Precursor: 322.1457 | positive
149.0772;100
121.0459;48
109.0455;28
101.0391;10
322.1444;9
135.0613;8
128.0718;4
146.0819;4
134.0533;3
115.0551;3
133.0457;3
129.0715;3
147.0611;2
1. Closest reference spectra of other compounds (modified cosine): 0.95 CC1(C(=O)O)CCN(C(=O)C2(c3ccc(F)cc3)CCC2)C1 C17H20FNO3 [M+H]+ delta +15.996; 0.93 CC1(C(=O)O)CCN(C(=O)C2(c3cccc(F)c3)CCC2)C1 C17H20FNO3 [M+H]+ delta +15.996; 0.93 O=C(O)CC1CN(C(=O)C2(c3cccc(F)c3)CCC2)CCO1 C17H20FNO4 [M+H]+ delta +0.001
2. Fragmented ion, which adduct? [M+H]+
3. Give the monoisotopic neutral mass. 321.1376
4. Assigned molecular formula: C17H20FNO4
5. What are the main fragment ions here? 149.0772 C10H10F+, 146.0819 C6H12NO3+, 135.0613 C9H8F+, 134.0533 C9H7F+, 128.0718 C6H10NO2+, 121.0459 C8H6F+, 109.0455 C7H6F+, 101.0391 C8H5+
6. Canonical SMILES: O=C(O)CC1CN(C(=O)C2(c3ccc(F)cc3)CCC2)CCO1
7. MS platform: Bruker timsTOF Pro 2
8. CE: stepped 20/40/60 eV
9. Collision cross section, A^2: 168.8
